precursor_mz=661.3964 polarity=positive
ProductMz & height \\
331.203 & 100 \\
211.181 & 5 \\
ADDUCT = [2M+H]+
FORMULA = C19H26N2O3
SMILES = CC(C)CN1CCN(C(=O)c2ccccc2OC2CC2)C(C)C1=O
INSTRUMENT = Bruker timsTOF Pro 2
COLLISION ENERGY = 20 eV
CCS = 256.4
